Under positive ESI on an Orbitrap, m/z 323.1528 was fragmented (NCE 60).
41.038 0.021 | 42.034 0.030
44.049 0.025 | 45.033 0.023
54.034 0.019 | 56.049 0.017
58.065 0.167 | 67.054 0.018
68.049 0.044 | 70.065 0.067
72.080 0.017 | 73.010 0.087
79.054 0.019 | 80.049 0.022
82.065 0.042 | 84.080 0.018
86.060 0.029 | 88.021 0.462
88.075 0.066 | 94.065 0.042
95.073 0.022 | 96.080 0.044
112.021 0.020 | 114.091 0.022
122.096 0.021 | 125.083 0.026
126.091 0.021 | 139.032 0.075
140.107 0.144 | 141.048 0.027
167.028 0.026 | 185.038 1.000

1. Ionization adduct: [M+H]+
2. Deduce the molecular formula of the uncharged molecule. C15H22N4O2S
3. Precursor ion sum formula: C15H23N4O2S+
4. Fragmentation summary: 140.107 C8H14NO+, 139.032 C6H7N2S+, 96.080 C6H10N+, 94.065 C6H8N+, 88.075 C4H10NO+, 70.065 C4H8N+, 68.049 C4H6N+, 58.065 C3H8N+
5. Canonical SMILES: c1(C(=O)N2CCC3OCCN(C)C3C2)csc(NC2CC2)n1
